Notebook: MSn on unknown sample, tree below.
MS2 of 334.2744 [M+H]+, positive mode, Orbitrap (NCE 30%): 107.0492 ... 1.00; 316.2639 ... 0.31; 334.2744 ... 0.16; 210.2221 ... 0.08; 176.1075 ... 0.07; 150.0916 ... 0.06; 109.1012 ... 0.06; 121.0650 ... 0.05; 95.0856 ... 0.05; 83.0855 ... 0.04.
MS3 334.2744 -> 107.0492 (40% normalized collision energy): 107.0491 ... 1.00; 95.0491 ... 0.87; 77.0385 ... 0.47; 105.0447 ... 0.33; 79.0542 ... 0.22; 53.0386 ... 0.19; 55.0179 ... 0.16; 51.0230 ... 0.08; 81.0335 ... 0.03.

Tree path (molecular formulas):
C21H36NO2+ -(C14H29NO)-> C7H7O+
- From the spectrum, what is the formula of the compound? C21H35NO2
- Compound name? 4-[(E)-3-Hydroxy-8,10-dimethyl-2-(methylamino)dodec-6-enyl]phenol
- Inferred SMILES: CCC(C)CC(C)C=CCCC(O)C(Cc1ccc(O)cc1)NC
